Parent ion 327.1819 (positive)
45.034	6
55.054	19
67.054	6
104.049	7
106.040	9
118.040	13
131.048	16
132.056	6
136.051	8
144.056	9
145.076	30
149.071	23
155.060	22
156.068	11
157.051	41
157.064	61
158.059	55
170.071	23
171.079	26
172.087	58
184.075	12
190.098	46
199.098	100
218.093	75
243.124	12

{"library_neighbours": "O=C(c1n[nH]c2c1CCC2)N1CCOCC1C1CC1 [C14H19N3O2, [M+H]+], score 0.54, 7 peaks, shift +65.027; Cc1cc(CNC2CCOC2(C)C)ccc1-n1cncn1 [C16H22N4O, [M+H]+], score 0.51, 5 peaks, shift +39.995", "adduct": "[M+H]+", "formula": "C18H22N4O2", "smiles": "C(c1nc2nccc(C(=O)N3CCOCC34CCC4)c2[nH]1)C1CC1", "instrument": "Orbitrap ID-X", "collision_energy": "60% (normalized)"}
